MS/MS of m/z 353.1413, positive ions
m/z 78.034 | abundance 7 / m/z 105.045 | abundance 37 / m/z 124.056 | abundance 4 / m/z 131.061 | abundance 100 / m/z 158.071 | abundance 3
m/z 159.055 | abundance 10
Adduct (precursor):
[M+H]+
Which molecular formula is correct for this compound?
C19H17FN4O2
Molecular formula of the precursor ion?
C19H18FN4O2+
Compound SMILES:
O=C1NCCN(C(=O)Cc2cn3ccccc3n2)C1c1ccccc1F
Which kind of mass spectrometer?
Bruker timsTOF Pro 2
CE:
60 eV
CCS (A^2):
183.5
